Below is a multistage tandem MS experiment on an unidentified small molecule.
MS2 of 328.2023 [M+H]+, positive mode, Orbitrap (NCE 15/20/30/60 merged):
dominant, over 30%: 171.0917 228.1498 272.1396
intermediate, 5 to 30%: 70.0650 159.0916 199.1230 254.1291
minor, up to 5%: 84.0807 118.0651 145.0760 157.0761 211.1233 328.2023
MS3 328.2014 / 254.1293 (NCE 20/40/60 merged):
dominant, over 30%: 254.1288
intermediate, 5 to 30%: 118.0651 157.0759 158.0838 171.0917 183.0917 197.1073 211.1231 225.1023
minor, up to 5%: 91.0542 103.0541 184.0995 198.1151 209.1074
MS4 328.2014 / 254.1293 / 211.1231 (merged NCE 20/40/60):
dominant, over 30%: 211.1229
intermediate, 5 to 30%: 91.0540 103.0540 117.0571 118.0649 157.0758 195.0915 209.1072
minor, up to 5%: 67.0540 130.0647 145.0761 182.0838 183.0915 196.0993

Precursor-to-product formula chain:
C19H26N3O2+, minus C4H10O gives C15H16N3O+, minus CHNO gives C14H15N2+
{"formula": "C19H25N3O2", "smiles": "CC(C)(C)OC(=O)N1CCCC(c2ncc(-c3ccccc3)[nH]2)C1", "name": "tert-Butyl 3-(4-phenyl-1H-imidazol-2-yl)piperidine-1-carboxylate"}
